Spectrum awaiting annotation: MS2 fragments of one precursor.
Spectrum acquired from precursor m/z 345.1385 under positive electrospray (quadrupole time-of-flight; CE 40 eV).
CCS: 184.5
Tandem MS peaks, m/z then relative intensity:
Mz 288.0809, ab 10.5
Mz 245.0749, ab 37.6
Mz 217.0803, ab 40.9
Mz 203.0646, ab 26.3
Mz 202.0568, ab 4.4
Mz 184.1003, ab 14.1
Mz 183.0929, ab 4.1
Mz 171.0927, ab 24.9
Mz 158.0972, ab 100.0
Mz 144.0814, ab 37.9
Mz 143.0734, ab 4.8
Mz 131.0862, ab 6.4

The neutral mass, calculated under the [M+H]+ assumption, is 345.1385 - 1.0073 = 344.1312 Da.
formula_candidates=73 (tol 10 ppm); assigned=C17H20N4O2S; error=+1.5 ppm; rdbe=10
Taking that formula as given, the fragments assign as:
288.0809 C14H14N3O2S+, loss of C3H7N
245.0749 C13H13N2OS+, loss of C4H8N2O
217.0803 C12H13N2S+, loss of C5H8N2O2
203.0646 C11H11N2S+, loss of C6H10N2O2
202.0568 C11H10N2S+, loss of C6H11N2O2
171.0927 C11H11N2+, loss of C6H10N2O2S
The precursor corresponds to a C17H20N4O2S species with structure Cc1ccc(-n2ccnc2SCC(=O)NC(=O)NC2CC2)c(C)c1.
